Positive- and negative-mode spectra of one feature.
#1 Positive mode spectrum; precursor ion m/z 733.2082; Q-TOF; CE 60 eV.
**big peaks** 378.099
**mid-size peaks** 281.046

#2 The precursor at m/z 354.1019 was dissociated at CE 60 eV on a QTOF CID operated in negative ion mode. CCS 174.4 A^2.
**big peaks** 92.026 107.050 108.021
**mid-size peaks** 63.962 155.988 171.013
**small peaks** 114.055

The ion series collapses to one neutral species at 355.1095 from 733.2082 as [2M+Na]+, 355.1092 from 354.1019 as [M-H]-.
FORMULA	C16H21NO6S
FRAGMENTS	from the [2M+Na]+ precursor, 378.099 C16H21NNaO6S+
NAME	(2R)-1-[3-(4-methoxybenzenesulfonyl)-2-methylpropanoyl]pyrrolidine-2-carboxylic acid
SMILES	COc1ccc(S(=O)(=O)CC(C)C(=O)N2CCCC2C(=O)O)cc1
